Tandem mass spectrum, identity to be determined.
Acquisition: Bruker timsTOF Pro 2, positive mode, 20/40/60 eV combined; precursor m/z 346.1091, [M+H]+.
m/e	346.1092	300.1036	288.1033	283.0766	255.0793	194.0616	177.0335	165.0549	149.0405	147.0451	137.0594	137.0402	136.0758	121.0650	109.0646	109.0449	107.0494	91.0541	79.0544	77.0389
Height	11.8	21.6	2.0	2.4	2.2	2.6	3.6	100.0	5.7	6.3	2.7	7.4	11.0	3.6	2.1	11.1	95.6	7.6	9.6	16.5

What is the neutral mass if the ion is [M+H]+? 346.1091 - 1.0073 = 345.1018 Da.
Accurate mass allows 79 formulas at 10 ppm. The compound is C18H16FNO5 (+1.7 ppm, 11 rings plus double bonds).
Reading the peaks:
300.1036 C17H15FNO3+, loss of formic acid (or H2O + CO) (CH2O2)
165.0549 C9H9O3+, loss of C9H8FNO2
137.0402 C8H6FO+, loss of C10H11NO4
136.0758 C8H10NO+, loss of C10H7FO4
109.0449 C7H6F+, loss of C11H11NO5; fluorobenzyl
107.0494 C7H7O+, loss of C11H10FNO4
91.0541 C7H7+, loss of C11H10FNO5; benzyl/tropylium
79.0544 C6H7+, loss of C12H10FNO5
77.0389 C6H5+, loss of C12H12FNO5; phenyl
Substructure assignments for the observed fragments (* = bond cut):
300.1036 *COc1cccc(CNC(=O)C2Cc3cccc(F)c3O2)c1
165.0549 *Cc1cccc(OCC(=O)O)c1
137.0402 *C1Cc2cccc(F)c2O1
136.0758 *COc1cccc(CN*)c1
With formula C18H16FNO5, the structure that explains the spectrum is O=C(O)COc1cccc(CNC(=O)C2Cc3cccc(F)c3O2)c1.
